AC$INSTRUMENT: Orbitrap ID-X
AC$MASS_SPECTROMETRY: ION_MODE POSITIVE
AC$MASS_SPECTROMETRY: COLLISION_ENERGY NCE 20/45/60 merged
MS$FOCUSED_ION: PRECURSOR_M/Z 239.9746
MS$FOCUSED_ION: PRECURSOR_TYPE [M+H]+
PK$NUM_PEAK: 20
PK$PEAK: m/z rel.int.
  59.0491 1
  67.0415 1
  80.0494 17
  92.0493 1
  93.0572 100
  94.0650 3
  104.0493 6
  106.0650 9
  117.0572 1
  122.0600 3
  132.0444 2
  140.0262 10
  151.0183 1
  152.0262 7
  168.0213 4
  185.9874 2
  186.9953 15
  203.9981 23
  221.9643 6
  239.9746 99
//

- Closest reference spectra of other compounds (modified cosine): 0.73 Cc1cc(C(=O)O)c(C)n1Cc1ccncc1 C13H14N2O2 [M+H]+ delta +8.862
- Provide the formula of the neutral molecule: C8H8Cl3NO
- What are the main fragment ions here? 203.9981 C8H8Cl2NO+; 93.0572 C6H7N+; 80.0494 C5H6N+
- State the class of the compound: Pyridines and derivatives
- Deduced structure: OC(Cc1ccncc1)C(Cl)(Cl)Cl
- So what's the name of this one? PETCM
